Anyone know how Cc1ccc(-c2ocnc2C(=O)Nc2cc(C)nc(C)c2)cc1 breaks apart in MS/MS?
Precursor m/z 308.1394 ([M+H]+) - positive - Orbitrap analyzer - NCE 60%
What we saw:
149.0710;999 [C8H9N2O+]  130.0652;603 [C9H8N+]  124.0757;475  103.0542;319  119.0492;245  176.0708;211  123.0917;177 [C7H11N2+]  107.0730;104 [C7H9N+]  148.0759;46  158.0602;45 [C10H8NO+]  135.0918;44  91.0543;34 [C7H7+]  145.0524;34 [C9H7NO+]  146.0602;34 [C9H8NO+]  139.0630;30  105.0699;30  122.0839;25 [C7H10N2+]  117.0574;22 [C8H7N+]
